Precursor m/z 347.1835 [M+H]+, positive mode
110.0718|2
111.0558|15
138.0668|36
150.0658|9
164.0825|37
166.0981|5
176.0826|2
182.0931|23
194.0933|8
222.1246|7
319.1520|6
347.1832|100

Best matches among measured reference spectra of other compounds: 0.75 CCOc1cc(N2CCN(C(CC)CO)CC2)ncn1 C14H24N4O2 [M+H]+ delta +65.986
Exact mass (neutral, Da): 346.1753
What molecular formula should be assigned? C16H22N6O3
Formula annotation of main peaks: 182.0931 C8H12N3O2+; 164.0825 C8H10N3O+; 150.0658 C7H8N3O+; 138.0668 C6H8N3O+; 111.0558 C5H7N2O+
Which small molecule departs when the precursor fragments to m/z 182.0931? C8H11N3O
Deduced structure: CCOc1cc(N2CCOC(CNc3nccn(C)c3=O)C2)ncn1
Name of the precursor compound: 3-({[4-(6-ethoxypyrimidin-4-yl)morpholin-2-yl]methyl}amino)-1-methyl-1,2-dihydropyrazin-2-one
Instrument: Bruker timsTOF Pro 2
CE: 20/40/60 eV combined
CCS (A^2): 180.2
